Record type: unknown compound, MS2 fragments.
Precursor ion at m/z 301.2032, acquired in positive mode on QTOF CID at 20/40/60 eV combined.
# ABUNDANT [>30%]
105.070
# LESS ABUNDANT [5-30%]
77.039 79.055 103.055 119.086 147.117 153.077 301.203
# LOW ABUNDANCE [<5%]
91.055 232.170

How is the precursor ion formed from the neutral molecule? [M+H]+
Which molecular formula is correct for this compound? C17H24N4O
SMILES: CC(C)Cc1ccccc1CN1CCOCC1c1nc[nH]n1
